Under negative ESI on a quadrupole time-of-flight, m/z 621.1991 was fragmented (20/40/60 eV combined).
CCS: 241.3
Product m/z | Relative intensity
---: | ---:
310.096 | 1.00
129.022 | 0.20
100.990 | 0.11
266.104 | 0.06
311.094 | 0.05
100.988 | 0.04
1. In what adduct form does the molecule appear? [2M-H]-
2. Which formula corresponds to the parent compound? C14H18ClN3O3
3. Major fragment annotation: 310.096 C14H17ClN3O3-, 129.022 C5H6ClN2-, 100.990 C3H2ClN2-
4. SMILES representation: CCn1ncc(Cl)c1C(=O)N1CC(C(=O)O)C(C2CC2)C1
